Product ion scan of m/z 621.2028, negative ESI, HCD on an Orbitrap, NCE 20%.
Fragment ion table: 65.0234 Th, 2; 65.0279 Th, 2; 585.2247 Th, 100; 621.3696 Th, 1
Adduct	[M+Cl]-
Candidate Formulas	C31H31FN6O5 (-1.0 ppm), C23H36Cl2F4N8O (+1.5 ppm), C32H35FN6S2 (-2.5 ppm), C27H41ClFN4O3PS (+4.2 ppm); 308 CHNOPSFCl formulas within 5 ppm
Formula	C31H31FN6O5
Fragments	585.2247 C31H30FN6O5-
Smiles	O=C(NCCN1CCOCC1)c1cc2c(Oc3ccc(NC(=O)C4(C(=O)Nc5ccc(F)cc5)CC4)cc3)ccnc2[nH]1
Name	Tyrosine kinase inhibitor
